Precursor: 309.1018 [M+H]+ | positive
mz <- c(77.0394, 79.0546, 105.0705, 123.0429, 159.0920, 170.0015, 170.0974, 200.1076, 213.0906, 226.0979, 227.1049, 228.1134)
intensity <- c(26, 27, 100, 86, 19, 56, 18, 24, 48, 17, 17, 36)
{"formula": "C13H16N4O3S", "fragments": "170.0015 C5H4N3O2S+; 105.0705 C8H9+; 77.0394 C6H5+", "groups": "amide; sulfonamide; benzene ring; pyrazole", "smiles": "c1(C)[nH]nc(NS(=O)(=O)c2cc(C)ccc2C)c1C(N)=O", "instrument": "Bruker timsTOF Pro 2", "collision_energy": "40 eV", "ccs": "169.1"}
